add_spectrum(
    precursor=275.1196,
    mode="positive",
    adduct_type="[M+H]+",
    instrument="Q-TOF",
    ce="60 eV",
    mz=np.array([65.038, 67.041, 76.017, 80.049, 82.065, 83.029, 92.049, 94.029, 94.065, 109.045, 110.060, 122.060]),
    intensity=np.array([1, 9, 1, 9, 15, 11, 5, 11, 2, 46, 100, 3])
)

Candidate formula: C15H15FN2O2. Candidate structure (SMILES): Cc1ccc(OCC(=O)NCc2ccc(F)cc2)cn1.
